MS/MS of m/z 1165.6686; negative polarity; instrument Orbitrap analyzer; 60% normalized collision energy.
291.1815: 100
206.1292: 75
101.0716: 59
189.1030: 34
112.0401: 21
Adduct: [M+HCOO]-
Neutral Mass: 1120.6698
Formula: C62H84N14O6
Fragments: 206.1292 C11H16N3O-, 101.0716 C4H9N2O-
Smiles: n1nn(CCCCc2ccc(CCCCn3cc(C(NC(=O)C4CCC5CCCCC(NC(=O)C(C)NC)C(=O)N54)c4ccccc4)nn3)cc2)cc1C(NC(=O)C1CCC2CCCCC(NC(=O)C(C)NC)C(=O)N21)c1ccccc1
